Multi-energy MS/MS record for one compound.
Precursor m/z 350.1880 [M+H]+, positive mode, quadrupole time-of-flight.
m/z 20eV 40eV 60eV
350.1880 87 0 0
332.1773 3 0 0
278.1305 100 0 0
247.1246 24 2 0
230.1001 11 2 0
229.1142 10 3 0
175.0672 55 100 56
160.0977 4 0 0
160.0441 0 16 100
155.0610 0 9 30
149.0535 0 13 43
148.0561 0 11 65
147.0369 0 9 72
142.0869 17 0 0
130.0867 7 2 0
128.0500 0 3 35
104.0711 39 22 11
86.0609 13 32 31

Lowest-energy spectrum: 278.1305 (C14H17FN3O2+) on top. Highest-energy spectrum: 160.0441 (C9H5FN2+) on top.
FRAGMENTS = 278.1305 C14H17FN3O2+, 247.1246 C14H16FN2O+, 230.1001 C14H13FNO+, 175.0672 C10H8FN2+, 160.0441 C9H5FN2+, 149.0535 C8H6FN2+, 148.0561 C9H7FN+, 147.0369 C8H4FN2+
FORMULA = C18H24FN3O3
SMILES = CN(C)C(=O)COCC1CN(c2cccc(F)c2C#N)CC(C)(C)O1
